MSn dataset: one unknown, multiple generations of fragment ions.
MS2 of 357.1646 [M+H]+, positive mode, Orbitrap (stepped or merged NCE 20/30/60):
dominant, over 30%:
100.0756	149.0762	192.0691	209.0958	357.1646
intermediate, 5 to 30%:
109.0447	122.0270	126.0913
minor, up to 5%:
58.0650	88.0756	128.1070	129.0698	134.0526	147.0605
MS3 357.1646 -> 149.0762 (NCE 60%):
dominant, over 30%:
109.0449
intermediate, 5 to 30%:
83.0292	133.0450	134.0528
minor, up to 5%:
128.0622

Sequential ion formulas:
C17H26FN2O3S+ -(C7H16N2O3S)-> C10H10F+
{"formula": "C17H25FN2O3S", "smiles": "O=S(=O)(CCCN1CCOCC1)NC1CCCc2ccc(F)cc21"}
